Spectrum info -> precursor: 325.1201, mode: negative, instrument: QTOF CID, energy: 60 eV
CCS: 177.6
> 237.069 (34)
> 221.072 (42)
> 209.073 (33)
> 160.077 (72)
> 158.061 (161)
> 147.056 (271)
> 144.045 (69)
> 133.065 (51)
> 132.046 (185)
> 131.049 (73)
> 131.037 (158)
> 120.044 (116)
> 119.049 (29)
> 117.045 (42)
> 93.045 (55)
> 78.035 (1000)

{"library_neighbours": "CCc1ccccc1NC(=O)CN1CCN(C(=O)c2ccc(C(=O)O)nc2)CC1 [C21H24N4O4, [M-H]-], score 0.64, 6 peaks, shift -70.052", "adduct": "[M-H]-", "neutral_mass": "326.1267", "formula": "C18H18N2O4", "fragments": "160.077 C10H10NO-, 158.061 C10H8NO-, 147.056 C8H7N2O-, 132.046 C8H6NO-, 131.049 C9H7O-, 131.037 C8H5NO-, 120.044 C7H6NO-, 78.035 C5H4N-", "smiles": "COc1ccc2c(c1)N(C(=O)c1ccnc(C(=O)O)c1)CCCC2", "name": "4-(8-methoxy-2,3,4,5-tetrahydro-1H-1-benzazepine-1-carbonyl)pyridine-2-carboxylic acid"}
